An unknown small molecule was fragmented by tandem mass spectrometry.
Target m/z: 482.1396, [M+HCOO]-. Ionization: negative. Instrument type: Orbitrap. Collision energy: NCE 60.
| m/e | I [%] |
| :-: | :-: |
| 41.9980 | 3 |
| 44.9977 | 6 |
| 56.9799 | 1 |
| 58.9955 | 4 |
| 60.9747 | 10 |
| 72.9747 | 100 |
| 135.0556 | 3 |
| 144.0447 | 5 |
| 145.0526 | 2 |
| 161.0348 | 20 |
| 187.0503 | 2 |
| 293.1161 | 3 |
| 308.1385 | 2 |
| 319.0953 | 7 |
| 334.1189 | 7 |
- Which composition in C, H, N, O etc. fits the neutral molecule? C23H23N3O4S
- Structure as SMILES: COc1ccc2[nH]cc(CCNC(=O)c3ccc(NC(=O)C4=CSCCO4)cc3)c2c1
- Can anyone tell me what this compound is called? N-(4-{[2-(5-METHOXY-1H-INDOL-3-YL)ETHYL]CARBAMOYL}PHENYL)-5,6-DIHYDRO-1,4-OXATHIINE-2-CARBOXAMIDE
